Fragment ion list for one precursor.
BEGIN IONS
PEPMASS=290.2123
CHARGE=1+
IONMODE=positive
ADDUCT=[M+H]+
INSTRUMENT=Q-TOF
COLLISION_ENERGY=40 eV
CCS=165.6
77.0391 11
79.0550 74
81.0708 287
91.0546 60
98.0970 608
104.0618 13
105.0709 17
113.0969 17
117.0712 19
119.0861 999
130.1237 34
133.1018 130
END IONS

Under [M+H]+, neutral M equals 290.2123 - 1.0073 = 289.2050 Da.
The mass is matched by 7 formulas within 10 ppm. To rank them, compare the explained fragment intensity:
C18H27NO2 +2.9 ppm, 100%
C11H24FN7O +8.3 ppm, 46%
C13H25F2N5 -9.6 ppm, 46%
C11H27N7S +0.5 ppm, 45%
C15H28FNO3 -1.0 ppm, 43%
Fragment-based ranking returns C18H27NO2; error = +2.9 ppm, RDBE = 6.
Annotated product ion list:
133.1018 C10H13+, loss of C8H15NO2
119.0861 C9H11+, loss of C9H17NO2
98.0970 C6H12N+, loss of C12H16O2
81.0708 C6H9+, loss of C12H19NO2
79.0550 C6H7+, loss of C12H21NO2
Interpreted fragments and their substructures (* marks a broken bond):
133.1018 *CCc1ccc(C)cc1C
119.0861 *Cc1ccc(C)cc1C
98.0970 *NC1CCCCC1*
81.0708 *C1CCCCC1*
Taken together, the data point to 3-(2,4-dimethylphenyl)-N-[(1S,2S)-2-methoxycyclohexyl]propanamide (C18H27NO2; COC1CCCCC1NC(=O)CCc1ccc(C)cc1C).
